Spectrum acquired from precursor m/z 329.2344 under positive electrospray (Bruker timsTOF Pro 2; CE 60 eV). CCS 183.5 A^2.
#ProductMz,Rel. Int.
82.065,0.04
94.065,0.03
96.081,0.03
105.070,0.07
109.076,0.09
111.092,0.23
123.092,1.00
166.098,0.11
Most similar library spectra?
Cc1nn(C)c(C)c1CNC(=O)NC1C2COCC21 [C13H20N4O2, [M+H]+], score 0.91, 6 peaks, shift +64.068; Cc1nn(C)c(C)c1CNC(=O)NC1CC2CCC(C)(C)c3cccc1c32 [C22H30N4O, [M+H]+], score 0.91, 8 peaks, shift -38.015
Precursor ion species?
[M+H]+
Top-ranked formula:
C19H28N4O
Groups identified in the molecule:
urea; benzene ring; pyrazole
Annotated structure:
n1c(C)c(CNC(=O)NCc2ccccc2CC(C)C)c(C)n1C
